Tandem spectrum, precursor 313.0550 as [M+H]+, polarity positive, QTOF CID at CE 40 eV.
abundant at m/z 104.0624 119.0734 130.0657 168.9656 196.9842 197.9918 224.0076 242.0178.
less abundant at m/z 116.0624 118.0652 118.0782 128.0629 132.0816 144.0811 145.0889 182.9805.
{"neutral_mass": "312.0473", "formula": "C13H17BrN2O2", "smiles": "C1COC(c2cccc(Br)c2)CN1C(=O)NCC"}
